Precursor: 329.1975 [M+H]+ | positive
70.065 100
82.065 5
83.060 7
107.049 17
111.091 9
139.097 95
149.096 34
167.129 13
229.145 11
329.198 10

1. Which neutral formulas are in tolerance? C18H24N4O2 (+0.9 ppm), C11H24N10S (-1.2 ppm), C18H32OS2 (+2.3 ppm), C10H28N6O4S (+2.9 ppm), C13H24F4N4O (+4.9 ppm); 16 CHNOPSFCl formulas within 5 ppm
2. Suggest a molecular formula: C18H24N4O2
3. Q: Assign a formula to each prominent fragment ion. 149.096 C10H13O+, 139.097 C6H11N4+, 70.065 C4H8N+
4. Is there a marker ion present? 107.049 = hydroxybenzyl, 70.065 = pyrrolinium (proline/pyrrolidine immonium)
5. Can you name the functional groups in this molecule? amide, benzene ring, pyrrolidine
6. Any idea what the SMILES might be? CCCOc1ccc(CCC(=O)N2CCC(n3ccnn3)C2)cc1
7. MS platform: Orbitrap ID-X
8. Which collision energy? 30% (normalized)
